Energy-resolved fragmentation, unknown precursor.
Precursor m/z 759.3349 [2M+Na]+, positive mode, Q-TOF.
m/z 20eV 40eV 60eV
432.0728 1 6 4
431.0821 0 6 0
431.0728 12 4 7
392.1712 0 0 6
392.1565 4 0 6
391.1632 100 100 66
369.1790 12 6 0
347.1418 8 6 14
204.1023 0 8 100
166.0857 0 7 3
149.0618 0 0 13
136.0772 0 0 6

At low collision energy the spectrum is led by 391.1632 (C21H24N2NaO4+); at high energy, 204.1023 (C12H14NO2+) takes over.
Note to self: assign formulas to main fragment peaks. 391.1632 C21H24N2NaO4+; 204.1023 C12H14NO2+. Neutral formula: C21H24N2O4. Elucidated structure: CCOc1ccccc1C(=O)NC(C)c1ccc2c(c1)OC(CC)C(=O)N2. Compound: 2-ethoxy-N-[1-(2-ethyl-3-oxo-3,4-dihydro-2H-1,4-benzoxazin-7-yl)ethyl]benzamide.
